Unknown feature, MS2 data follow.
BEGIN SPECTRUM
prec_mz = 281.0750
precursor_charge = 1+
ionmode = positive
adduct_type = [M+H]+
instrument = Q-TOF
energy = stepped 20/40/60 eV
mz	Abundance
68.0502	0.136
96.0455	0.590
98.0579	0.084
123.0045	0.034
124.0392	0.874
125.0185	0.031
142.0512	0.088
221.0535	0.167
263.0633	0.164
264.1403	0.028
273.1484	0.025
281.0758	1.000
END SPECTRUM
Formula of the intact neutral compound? C10H11F3N2O4. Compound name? 3-[(2,4-dimethyl-1,3-oxazol-5-yl)formamido]-4,4,4-trifluorobutanoic acid. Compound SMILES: Cc1nc(C)c(C(=O)NC(CC(=O)O)C(F)(F)F)o1.
